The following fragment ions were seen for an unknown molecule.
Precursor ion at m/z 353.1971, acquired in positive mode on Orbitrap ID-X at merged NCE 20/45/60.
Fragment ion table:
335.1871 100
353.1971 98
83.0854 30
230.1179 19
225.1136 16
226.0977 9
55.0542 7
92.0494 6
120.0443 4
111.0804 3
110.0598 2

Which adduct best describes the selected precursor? [M+H]+
What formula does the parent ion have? C20H25N4O2+
Interpret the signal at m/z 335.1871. C20H23N4O+
Assigned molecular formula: C20H24N4O2
Deduced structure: O=C(Nc1cc2n(n1)CCC2)c1cccc(NC(=O)C2CCCCC2)c1
Name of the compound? 3-cyclohexaneamido-N-{4H,5H,6H-pyrrolo[1,2-b]pyrazol-2-yl}benzamide
